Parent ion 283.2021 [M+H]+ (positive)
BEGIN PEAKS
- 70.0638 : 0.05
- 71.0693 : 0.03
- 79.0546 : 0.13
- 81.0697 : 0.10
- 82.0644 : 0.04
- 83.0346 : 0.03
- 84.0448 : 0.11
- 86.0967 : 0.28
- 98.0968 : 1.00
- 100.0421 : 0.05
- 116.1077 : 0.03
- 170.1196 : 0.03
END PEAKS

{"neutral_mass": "282.1943", "candidate_formulas": "C8H26N8OS (-0.7 ppm), C15H26N2O3 (+1.7 ppm), C15H29ClF2 (+7.9 ppm); 10 CHNOPSFCl formulas within 10 ppm", "formula": "C15H26N2O3", "smiles": "CC(C)CN1CC(C(=O)N2CCCC(O)C2C)CC1=O", "instrument": "Bruker timsTOF Pro 2", "collision_energy": "60 eV", "ccs": "171.3"}
